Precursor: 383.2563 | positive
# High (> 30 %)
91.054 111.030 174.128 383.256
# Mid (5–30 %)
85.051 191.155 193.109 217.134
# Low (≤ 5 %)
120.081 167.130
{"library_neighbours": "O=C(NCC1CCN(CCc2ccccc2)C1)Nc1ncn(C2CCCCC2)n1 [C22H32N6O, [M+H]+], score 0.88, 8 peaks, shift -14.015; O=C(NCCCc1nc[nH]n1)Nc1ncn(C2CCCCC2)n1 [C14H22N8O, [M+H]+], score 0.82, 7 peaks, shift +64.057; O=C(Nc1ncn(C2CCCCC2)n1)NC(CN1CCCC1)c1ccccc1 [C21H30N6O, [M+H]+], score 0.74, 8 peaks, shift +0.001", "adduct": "[M+H]+", "neutral_mass": "382.2481", "formula": "C21H30N6O", "smiles": "O=C(NCC1CCCN1Cc1ccccc1)Nc1ncn(C2CCCCC2)n1", "instrument": "Bruker timsTOF Pro 2", "collision_energy": "stepped 20/40/60 eV", "ccs": "202.5"}
